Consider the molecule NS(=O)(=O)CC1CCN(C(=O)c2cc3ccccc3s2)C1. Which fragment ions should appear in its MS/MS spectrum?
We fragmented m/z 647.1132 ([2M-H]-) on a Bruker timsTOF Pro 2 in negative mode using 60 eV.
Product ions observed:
79.9815  100 (H2NO2S-);
125.0709  8;
133.0114  31 (C8H5S-);
146.0272  11 (C5H8NO2S-);
189.0329  20 (C6H9N2O3S-)
CCS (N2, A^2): 236.5
